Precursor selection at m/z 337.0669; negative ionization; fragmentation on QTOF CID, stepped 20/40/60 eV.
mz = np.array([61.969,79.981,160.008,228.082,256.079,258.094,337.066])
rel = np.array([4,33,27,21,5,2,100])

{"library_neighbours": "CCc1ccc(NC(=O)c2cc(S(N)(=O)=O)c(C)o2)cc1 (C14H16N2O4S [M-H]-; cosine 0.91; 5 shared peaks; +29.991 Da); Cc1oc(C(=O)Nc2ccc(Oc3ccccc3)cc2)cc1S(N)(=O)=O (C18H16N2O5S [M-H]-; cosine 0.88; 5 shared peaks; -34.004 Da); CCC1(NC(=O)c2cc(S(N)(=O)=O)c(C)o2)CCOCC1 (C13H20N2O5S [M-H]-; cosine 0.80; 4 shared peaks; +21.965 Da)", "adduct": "[M-H]-", "formula": "C15H15FN2O4S", "fragments": "228.082 C14H11FNO-, 160.008 C5H6NO3S-, 79.981 H2NO2S-", "smiles": "Cc1oc(C(=O)Nc2ccc(C3CC3)c(F)c2)cc1S(N)(=O)=O"}
